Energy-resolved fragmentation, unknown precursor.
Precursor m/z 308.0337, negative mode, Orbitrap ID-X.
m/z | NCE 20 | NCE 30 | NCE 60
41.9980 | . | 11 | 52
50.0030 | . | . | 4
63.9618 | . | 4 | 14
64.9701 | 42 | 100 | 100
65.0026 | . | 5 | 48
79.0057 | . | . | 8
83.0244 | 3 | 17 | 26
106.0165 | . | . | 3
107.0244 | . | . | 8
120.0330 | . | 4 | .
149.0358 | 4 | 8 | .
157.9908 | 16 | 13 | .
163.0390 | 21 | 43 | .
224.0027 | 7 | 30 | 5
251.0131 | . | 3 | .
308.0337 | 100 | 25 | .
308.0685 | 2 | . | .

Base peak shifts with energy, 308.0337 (C12H10N3O5S-) first, then 64.9701 (HO2S-) at the top of the ramp.
1. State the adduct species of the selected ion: [M-H]-
2. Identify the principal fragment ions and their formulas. 224.0027 C9H6NO4S-; 157.9908 C5H4NO3S-; 83.0244 C3H3N2O-; 65.0026 C4HO-; 64.9701 HO2S-; 63.9618 O2S-
3. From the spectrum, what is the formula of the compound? C12H11N3O5S
4. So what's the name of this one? N-[(FURAN-2-YL)METHYL]-5-(5-METHYL-1,3,4-OXADIAZOL-2-YL)FURAN-2-SULFONAMIDE
5. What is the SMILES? c1(S(=O)(=O)NCc2ccco2)ccc(-c2nnc(C)o2)o1
